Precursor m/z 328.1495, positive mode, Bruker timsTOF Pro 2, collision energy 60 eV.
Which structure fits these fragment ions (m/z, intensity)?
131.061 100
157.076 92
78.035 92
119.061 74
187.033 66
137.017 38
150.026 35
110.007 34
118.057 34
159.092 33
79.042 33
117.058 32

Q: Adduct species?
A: [M+H]+
Q: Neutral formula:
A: C15H22FN3O2S
Q: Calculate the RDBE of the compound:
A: 6
Q: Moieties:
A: sulfonamide, pyridine, piperidine
Q: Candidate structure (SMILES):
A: O=S(=O)(c1cccnc1N1CCCC(F)C1)N1CCCCC1
Q: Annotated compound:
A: 2-(3-fluoropiperidin-1-yl)-3-(piperidine-1-sulfonyl)pyridine
